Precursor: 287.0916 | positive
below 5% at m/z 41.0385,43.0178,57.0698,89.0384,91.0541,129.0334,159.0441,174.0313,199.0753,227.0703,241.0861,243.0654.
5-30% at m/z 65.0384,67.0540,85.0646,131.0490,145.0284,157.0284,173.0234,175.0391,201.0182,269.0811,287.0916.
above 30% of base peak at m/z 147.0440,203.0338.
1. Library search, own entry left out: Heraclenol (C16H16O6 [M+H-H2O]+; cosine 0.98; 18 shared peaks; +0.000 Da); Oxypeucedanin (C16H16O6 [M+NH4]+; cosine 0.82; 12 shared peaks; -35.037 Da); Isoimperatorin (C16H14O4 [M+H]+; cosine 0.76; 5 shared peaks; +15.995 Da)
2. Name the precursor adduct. [M+H]+
3. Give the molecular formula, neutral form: C16H14O5
4. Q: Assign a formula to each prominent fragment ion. 203.0338 C11H7O4+; 85.0646 C5H9O+; 67.0540 C5H7+
5. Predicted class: Phenylpropanoids and polyketides > Coumarins and derivatives > Furanocoumarins
6. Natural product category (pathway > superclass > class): Shikimates and Phenylpropanoids / Coumarins / Furocoumarins
7. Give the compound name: Heraclenin
8. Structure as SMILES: c12ccoc1c(OCC1OC1(C)C)c1oc(=O)ccc1c2
9. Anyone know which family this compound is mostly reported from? Apiaceae
10. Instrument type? Orbitrap ID-X
11. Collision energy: merged NCE 15/20/60
